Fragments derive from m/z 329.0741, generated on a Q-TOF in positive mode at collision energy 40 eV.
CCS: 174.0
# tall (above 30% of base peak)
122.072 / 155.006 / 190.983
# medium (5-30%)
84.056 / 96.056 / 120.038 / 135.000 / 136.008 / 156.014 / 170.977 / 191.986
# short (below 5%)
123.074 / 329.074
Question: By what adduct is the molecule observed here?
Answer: [M+H]+
Question: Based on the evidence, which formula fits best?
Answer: C14H15Cl2FN4
Question: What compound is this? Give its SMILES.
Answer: C1Cc2ncnn2CC1NC(C)c1cc(Cl)cc(Cl)c1F
